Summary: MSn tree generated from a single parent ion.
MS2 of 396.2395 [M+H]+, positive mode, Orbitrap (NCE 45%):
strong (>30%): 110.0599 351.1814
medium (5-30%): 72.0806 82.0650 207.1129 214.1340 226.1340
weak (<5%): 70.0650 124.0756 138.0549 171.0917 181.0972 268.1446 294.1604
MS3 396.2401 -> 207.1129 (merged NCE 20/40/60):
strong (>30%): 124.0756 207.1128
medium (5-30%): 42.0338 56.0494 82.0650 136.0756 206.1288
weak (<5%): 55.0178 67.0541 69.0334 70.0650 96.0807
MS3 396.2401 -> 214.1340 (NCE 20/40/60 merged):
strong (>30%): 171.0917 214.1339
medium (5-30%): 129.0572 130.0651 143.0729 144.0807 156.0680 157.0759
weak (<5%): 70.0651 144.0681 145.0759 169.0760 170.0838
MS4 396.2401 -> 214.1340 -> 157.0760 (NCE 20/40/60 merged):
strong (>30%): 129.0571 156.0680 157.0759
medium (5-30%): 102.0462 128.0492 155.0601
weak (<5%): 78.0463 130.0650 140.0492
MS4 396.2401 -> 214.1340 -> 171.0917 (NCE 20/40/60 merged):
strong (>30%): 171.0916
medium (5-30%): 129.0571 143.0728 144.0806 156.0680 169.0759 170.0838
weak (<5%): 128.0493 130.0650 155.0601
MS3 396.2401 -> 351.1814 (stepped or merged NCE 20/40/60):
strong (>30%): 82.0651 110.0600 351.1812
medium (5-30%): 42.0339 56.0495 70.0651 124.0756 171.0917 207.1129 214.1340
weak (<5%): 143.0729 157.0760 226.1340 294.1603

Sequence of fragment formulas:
C22H30N5O2+ -(C11H15N3)-> C11H15N2O2+
C22H30N5O2+ -(C9H14N2O2)-> C13H16N3+ -(C3H7N)-> C10H9N2+
C22H30N5O2+ -(C9H14N2O2)-> C13H16N3+ -(C2H5N)-> C11H11N2+
C22H30N5O2+ -(C2H7N)-> C20H23N4O2+
1. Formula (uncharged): C22H29N5O2
2. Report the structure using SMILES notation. CN(C)CCN1CC(C(=O)N2CCN(c3ccnc4ccccc34)CC2)CC1=O
